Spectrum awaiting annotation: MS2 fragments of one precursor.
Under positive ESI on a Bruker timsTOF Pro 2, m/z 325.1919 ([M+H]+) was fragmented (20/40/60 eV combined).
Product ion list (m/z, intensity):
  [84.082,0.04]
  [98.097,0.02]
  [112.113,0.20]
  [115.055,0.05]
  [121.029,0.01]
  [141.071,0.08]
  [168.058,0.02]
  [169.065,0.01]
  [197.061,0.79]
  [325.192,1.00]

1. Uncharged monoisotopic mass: 324.1838
2. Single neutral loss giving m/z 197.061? C7H16N2
3. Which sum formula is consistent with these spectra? C20H24N2O2
4. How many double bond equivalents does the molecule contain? 10
5. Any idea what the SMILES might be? c1cccc(Oc2ccccc2C(=O)NCC2CCCN2CC)c1
